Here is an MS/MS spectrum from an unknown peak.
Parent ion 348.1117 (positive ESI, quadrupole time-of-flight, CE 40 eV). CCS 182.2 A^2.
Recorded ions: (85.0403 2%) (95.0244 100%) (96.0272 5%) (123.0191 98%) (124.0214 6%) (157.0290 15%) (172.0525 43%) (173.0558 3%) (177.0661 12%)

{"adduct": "[M+H]+", "formula": "C17H18ClN3O3", "groups": "amide, methoxy, benzene ring, aryl chloride", "smiles": "COc1ccc(Cl)cc1N(C)C(=O)c1cnc(OCC2CC2)cn1"}
